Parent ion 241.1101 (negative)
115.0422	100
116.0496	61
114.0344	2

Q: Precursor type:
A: [M-H]-
Q: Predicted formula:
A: C13H14N4O
Q: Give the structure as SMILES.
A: O=C(NCC1CC1)c1nn[nH]c1-c1ccccc1
Q: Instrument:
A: Bruker timsTOF Pro 2
Q: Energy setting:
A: 60 eV
Q: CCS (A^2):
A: 160.0
